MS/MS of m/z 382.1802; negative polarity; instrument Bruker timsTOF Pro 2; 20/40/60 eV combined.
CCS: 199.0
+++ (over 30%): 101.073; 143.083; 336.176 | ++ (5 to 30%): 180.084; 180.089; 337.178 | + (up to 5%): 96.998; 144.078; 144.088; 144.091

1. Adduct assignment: [M+HCOO]-
2. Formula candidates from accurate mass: C17H27N3O2S (-1.2 ppm), C18H28NO3P (+3.9 ppm), C14H28FN3O3S (-4.6 ppm), C12H24F5N3O2 (+9.3 ppm); 31 CHNOPSFCl formulas within 10 ppm
3. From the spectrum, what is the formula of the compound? C17H27N3O2S
4. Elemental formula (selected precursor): C18H28N3O4S-
5. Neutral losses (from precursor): CH2O2 (formic acid from the adduct) to 336.176
6. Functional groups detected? amide; thiazole
7. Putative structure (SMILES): c1(CCNC(=O)C(C)(C)NC(C)=O)nc(C2CCCCC2)cs1
